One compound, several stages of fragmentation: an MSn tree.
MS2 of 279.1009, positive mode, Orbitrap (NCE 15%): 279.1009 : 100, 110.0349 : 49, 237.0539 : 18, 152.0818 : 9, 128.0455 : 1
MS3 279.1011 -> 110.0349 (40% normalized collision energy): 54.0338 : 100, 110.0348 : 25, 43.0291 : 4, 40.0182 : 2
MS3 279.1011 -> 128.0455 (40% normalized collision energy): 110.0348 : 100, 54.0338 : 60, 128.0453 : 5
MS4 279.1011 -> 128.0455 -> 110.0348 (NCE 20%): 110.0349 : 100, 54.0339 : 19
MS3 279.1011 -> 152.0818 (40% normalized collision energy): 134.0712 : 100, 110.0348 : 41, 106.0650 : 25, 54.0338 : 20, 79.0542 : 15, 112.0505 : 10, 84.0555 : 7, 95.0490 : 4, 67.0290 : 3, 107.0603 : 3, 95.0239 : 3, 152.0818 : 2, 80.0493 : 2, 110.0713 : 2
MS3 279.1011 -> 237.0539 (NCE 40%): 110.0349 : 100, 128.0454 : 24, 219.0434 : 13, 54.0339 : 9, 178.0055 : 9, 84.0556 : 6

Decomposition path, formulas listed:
C13H16ClN4O+ -(C9H12ClN)-> C4H4N3O+
C13H16ClN4O+ -(C6H6ClN)-> C7H10N3O+
C13H16ClN4O+ -(C3H6)-> C10H10ClN4O+
1. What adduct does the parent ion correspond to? [M+H]+
2. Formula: C13H15ClN4O
3. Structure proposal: n1cc(C(=O)Nc2ccc(Cl)cc2)c(N)n1C(C)C
